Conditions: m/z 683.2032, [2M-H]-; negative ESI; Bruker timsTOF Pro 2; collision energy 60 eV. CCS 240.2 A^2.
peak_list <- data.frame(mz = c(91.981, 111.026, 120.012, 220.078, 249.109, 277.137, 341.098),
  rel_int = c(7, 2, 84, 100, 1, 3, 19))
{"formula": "C15H19FN2O4S", "precursor_ion": "C30H37F2N4O8S2-", "smiles": "O=C(c1cc(F)ccc1O)N1CCCC(N2CCCS2(=O)=O)C1"}
